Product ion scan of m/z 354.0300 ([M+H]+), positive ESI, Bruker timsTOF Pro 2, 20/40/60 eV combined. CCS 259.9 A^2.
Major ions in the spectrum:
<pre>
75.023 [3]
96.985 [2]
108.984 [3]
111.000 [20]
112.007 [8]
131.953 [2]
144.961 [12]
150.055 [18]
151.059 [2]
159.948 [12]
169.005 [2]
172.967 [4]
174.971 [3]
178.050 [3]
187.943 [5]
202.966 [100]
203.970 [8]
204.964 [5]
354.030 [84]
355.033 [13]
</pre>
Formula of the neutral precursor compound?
C16H13Cl2NO4
Which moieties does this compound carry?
amide; methoxy; benzene ring; aryl chloride
Any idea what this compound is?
3,5-dichloro-N-(2,3-dihydro-1,4-benzodioxin-6-yl)-4-methoxybenzamide
Please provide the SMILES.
c1c(C(=O)Nc2ccc3c(c2)OCCO3)cc(Cl)c(OC)c1Cl
